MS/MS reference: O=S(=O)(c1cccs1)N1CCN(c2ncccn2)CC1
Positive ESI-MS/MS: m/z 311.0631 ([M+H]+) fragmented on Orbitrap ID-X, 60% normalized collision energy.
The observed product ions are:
mz,intensity,formula
96.0552,100,C4H6N3+
68.0491,19,C4H6N+
122.0708,14,C6H8N3+
120.0552,9,C6H6N3+
69.0569,7,C4H7N+
109.0630,6,C5H7N3+
108.0552,2,C5H6N3+
136.0865,2,C7H10N3+
146.9564,2,C4H3O2S2+
134.0709,2,C7H8N3+
